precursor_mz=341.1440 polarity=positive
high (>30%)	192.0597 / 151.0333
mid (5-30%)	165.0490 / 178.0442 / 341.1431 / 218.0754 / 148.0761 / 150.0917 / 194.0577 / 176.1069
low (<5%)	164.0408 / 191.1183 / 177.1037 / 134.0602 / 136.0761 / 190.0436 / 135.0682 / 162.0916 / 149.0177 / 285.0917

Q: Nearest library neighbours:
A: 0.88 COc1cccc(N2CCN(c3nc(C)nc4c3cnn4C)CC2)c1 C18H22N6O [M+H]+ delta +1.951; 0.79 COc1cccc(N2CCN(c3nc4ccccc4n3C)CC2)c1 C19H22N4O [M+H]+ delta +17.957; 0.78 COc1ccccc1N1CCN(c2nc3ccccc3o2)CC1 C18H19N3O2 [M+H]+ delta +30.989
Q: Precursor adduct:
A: [M+H]+
Q: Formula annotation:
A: C18H20N4OS
Q: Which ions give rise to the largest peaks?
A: 192.0597 C9H10N3S+; 178.0442 C8H8N3S+; 151.0333 C7H7N2S+
Q: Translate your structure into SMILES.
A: COc1cccc(N2CCN(c3ncnc4c(C)csc34)CC2)c1
Q: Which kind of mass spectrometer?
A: Bruker timsTOF Pro 2
Q: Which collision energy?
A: 40 eV
Q: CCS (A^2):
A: 184.2
